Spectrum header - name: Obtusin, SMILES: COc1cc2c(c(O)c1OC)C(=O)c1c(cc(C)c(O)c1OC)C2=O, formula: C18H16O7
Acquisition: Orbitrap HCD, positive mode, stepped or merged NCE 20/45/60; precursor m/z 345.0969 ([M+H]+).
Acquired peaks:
large [> 30 %]: m/z 345.097 [C18H17O7+]
medium [5–30 %]: m/z 226.062 / 238.062 [C15H10O3+] / 254.057 [C15H10O4+] / 256.037 / 256.073 [C15H12O4+] / 266.058 [C16H10O4+] / 269.044 [C15H9O5+] / 282.053 [C16H10O5+] / 284.068 [C16H12O5+] / 312.063 [C17H12O6+] / 315.050 [C16H11O7+] / 330.073 [C17H14O7+]
small [≤ 5 %]: m/z 198.067 / 210.067 / 228.042 / 241.050 / 253.049 [C15H9O4+] / 287.055 [C15H11O6+] / 294.052 [C17H10O5+]
